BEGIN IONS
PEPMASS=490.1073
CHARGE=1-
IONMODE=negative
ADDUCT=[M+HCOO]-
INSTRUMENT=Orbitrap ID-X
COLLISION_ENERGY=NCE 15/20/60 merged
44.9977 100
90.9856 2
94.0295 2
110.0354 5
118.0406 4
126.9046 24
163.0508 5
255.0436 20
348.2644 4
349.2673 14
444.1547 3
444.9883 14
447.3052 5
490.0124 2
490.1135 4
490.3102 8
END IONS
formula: C21H20FN3O5S
smiles: Cc1onc(-c2ccc(F)cc2)c1COc1ccc(C(=O)N2CCS(=O)(=O)CC2)cn1
name: Basmisanil
